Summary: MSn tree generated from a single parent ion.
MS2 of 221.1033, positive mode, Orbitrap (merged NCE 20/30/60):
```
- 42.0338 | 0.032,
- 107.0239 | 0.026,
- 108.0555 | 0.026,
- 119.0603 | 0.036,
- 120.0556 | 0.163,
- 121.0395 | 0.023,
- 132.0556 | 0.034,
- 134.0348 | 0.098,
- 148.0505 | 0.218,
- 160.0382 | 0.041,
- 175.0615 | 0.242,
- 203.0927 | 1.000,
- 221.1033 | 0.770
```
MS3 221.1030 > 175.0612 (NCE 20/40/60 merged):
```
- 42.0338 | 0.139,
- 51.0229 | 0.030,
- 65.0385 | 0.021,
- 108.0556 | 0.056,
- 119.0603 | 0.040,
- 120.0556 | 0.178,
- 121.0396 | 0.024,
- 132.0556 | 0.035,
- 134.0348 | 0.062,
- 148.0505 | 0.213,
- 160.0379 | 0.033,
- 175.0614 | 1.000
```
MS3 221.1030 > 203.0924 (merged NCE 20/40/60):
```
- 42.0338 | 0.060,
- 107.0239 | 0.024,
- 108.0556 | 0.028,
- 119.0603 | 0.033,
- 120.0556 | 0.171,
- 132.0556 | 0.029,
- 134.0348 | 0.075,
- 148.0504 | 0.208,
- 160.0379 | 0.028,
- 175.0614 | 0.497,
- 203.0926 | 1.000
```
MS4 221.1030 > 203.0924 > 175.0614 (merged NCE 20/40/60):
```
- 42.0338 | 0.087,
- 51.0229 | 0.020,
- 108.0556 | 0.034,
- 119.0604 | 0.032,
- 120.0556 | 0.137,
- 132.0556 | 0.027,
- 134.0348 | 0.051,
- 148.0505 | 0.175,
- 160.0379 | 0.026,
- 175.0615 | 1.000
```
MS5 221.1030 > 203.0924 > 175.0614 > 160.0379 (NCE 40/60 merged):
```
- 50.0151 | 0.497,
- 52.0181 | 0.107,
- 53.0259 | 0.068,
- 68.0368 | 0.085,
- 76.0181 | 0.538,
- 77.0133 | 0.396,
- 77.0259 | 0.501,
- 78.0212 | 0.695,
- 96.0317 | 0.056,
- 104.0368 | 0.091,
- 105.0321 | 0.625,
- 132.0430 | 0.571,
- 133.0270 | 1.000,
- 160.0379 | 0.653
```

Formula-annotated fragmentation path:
C10H13N4O2+ -(C2H6O)-> C8H7N4O+
C10H13N4O2+ -(H2O)-> C10H11N4O+ -(C2H4)-> C8H7N4O+ -(CH3)-> C7H4N4O+
Adduct: [M+H]+
Formula: C10H12N4O2
Smiles: CCn1cc(C(=O)O)c(-c2cnn(C)c2)n1
